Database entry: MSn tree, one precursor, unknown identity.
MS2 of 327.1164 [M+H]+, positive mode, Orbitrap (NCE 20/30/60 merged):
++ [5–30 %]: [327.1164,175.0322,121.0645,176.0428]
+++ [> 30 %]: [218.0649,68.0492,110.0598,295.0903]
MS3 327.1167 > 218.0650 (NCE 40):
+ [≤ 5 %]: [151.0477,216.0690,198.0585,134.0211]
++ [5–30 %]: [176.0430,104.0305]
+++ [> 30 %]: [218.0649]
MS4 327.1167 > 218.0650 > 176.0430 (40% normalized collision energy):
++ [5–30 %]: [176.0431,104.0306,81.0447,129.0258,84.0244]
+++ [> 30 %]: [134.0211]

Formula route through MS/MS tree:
C13H14F3N6O+ -(C6H7NO)-> C7H7F3N5+ -(CH2N2)-> C6H5F3N3+
1. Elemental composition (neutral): C13H13F3N6O
2. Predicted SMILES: Cc1noc(C)c1CN(C)c1cc(C(F)(F)F)nc2ncnn12
